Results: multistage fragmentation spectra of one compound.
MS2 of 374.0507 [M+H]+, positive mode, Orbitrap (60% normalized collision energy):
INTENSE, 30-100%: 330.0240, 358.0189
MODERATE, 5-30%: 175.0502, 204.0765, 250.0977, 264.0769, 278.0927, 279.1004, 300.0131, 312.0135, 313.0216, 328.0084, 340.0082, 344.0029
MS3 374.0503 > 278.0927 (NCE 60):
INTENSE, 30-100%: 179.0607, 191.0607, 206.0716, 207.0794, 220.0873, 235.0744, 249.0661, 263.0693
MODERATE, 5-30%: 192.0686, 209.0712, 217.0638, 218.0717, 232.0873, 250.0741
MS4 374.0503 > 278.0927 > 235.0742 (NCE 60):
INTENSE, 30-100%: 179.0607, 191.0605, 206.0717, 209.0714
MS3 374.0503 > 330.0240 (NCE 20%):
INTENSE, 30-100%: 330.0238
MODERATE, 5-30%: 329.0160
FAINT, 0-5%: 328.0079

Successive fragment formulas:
C17H17BrN3O2+ -(CH5Br)-> C16H12N3O2+
C17H17BrN3O2+ -(C2H4O)-> C15H13BrN3O+
{"formula": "C17H16BrN3O2", "smiles": "c1c(OC)c(OC)cc2c(N(C)c3cccc(Br)c3)ncnc12", "name": "EBE-A22"}
